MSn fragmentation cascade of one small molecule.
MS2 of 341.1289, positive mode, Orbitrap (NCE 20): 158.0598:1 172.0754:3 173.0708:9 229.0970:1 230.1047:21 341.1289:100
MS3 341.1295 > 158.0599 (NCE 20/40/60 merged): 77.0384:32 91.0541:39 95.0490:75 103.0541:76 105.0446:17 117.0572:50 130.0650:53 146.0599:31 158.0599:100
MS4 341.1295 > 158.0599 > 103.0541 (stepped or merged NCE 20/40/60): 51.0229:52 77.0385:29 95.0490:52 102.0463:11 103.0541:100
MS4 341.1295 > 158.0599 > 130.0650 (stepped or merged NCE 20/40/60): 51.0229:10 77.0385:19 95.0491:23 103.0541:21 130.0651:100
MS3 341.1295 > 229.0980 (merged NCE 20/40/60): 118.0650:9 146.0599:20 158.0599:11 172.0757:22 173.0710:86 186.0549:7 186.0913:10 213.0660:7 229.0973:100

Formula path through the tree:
C19H18FN2O3+ -(C9H10FNO2)-> C10H8NO+ -(C2HNO)-> C8H7+
C19H18FN2O3+ -(C9H10FNO2)-> C10H8NO+ -(CO)-> C9H8N+
- Adduct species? [M+H]+
- Suggest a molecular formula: C19H17FN2O3
- 2D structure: CC(Oc1ccccc1F)C(=O)NCc1cncc(-c2ccco2)c1
